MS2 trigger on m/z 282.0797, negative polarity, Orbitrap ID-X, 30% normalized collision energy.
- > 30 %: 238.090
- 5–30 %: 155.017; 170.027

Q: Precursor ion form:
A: [M-H]-
Q: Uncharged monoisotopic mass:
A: 283.0878
Q: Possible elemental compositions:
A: C6H12ClF2N9 (-0.9 ppm), C11H19F2NOS2 (-2.2 ppm), C13H17NO4S (-3.0 ppm); 13 CHNOPSFCl formulas within 5 ppm
Q: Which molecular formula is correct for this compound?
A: C13H17NO4S
Q: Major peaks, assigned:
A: 238.090 C12H16NO2S-, 170.027 C7H8NO2S-, 155.017 C7H7O2S-
Q: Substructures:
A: carboxylic acid, sulfonamide, benzene ring, piperidine
Q: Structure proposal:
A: c1cc(S(=O)(=O)N2CCCC(C(=O)O)C2)ccc1C
